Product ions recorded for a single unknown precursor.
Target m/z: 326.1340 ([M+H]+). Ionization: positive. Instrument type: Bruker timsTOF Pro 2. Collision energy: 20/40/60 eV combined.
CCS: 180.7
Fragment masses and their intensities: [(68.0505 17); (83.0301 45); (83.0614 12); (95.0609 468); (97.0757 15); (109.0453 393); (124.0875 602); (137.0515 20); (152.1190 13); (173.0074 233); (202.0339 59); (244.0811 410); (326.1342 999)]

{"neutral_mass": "325.1260", "fragments": "244.0811 C11H15FNO2S+, 202.0339 C8H9FNO2S+, 173.0074 C7H6FO2S+, 109.0453 C7H6F+, 95.0609 C5H7N2+", "formula": "C15H20FN3O2S", "smiles": "CCCN(Cc1cnn(C)c1)S(=O)(=O)c1cc(C)cc(F)c1"}
